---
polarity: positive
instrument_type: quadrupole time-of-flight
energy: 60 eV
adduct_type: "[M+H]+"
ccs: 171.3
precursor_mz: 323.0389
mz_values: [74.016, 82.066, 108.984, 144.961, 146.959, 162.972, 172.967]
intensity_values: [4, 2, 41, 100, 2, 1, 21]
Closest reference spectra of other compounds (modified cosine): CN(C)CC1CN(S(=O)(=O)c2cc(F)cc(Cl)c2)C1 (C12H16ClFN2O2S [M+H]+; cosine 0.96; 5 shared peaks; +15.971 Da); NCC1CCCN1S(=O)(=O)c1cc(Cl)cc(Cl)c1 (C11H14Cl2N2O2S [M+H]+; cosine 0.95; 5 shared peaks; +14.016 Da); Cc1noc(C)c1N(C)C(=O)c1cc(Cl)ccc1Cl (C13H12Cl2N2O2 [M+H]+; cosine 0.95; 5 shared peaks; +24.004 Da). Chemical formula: C12H16Cl2N2O2S. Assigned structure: CNC1CCCN(S(=O)(=O)c2ccc(Cl)c(Cl)c2)C1.
